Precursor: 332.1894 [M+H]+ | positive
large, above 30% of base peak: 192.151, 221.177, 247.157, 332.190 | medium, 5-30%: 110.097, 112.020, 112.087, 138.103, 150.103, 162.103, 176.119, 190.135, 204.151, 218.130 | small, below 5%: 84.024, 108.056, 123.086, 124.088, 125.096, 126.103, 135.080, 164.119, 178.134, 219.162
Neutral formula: C17H22FN5O. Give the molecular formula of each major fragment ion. 247.157 C13H19N4O+; 112.087 C5H10N3+; 112.020 C5H3FNO+. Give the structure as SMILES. CC(C)c1n[nH]c(C2CN(C(=O)c3cc(F)c[nH]3)CC2C2CC2)n1. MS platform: Bruker timsTOF Pro 2. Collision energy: 20/40/60 eV combined. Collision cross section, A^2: 180.1.
